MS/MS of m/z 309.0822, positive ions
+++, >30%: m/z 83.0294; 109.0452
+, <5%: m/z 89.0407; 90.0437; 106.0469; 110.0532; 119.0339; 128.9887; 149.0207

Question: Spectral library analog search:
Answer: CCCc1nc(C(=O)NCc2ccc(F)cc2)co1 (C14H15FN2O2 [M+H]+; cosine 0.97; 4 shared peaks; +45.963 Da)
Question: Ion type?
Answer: [M+H]+
Question: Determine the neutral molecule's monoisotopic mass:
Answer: 308.0743
Question: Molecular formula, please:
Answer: C13H13FN4O2S
Question: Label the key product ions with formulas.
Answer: 109.0452 C7H6F+
Question: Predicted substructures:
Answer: nitrile; sulfonamide; benzene ring; pyrazole; aryl fluoride
Question: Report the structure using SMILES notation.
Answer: CCn1ncc(C#N)c1NS(=O)(=O)Cc1cccc(F)c1
Question: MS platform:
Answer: Bruker timsTOF Pro 2
Question: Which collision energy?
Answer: 60 eV
Question: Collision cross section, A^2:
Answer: 166.3
